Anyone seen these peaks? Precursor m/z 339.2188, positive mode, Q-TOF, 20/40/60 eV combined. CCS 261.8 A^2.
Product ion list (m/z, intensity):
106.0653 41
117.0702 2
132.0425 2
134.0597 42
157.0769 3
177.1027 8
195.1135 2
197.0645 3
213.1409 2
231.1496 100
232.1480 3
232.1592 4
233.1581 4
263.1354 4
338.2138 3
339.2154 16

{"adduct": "[M+H]+", "formula": "C20H26N4O", "fragments": "231.1496 C14H19N2O+, 134.0597 C8H8NO+, 106.0653 C7H8N+", "smiles": "CC1NCCC1C(=O)N1CCc2c(ncn2CCc2ccccc2)C1"}
